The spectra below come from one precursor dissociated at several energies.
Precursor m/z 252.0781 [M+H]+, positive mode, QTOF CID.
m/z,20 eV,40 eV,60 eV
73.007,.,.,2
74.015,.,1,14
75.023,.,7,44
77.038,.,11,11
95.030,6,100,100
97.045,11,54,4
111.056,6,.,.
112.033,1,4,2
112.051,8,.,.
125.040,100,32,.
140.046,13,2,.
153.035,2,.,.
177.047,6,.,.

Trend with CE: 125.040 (C7H6FO+) dominant early, 95.030 (C6H4F+) dominant late.
1. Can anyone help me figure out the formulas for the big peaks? 125.040 C7H6FO+, 97.045 C6H6F+, 95.030 C6H4F+, 77.038 C6H5+, 75.023 C6H3+
2. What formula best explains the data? C11H10FN3O3
3. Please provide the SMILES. Cc1nonc1NC(=O)COc1ccc(F)cc1
4. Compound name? 2-(4-fluorophenoxy)-N-(4-methyl-1,2,5-oxadiazol-3-yl)acetamide
